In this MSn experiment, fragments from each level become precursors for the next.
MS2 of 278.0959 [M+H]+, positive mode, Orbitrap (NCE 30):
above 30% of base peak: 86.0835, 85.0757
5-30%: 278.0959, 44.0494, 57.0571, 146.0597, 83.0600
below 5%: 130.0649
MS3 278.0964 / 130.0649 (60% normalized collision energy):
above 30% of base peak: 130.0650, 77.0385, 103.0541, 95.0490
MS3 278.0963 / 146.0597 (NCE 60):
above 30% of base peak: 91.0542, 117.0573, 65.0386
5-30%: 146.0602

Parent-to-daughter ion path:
C13H16N3O2S+, minus C4H8N2O2S gives C9H8N+
- Give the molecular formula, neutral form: C13H15N3O2S
- In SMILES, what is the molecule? O=S(=O)(c1cccc2ncccc12)N1CCNCC1
